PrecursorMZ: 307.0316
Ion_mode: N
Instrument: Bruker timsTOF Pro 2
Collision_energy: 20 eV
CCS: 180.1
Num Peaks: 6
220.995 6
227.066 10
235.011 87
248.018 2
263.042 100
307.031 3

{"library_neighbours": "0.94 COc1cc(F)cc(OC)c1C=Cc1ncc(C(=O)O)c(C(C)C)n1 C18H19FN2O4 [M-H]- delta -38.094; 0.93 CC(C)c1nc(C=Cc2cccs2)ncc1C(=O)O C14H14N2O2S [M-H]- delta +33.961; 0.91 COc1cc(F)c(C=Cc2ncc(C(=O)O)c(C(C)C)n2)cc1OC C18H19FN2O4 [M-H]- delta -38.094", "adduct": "[M-H]-", "formula": "C14H13ClN2O2S", "groups": "carboxylic acid, thiophene, pyrimidine, aryl chloride", "name": "2-[2-(4-chlorothiophen-2-yl)ethenyl]-4-(propan-2-yl)pyrimidine-5-carboxylic acid", "smiles": "CC(C)c1nc(C=Cc2cc(Cl)cs2)ncc1C(=O)O"}
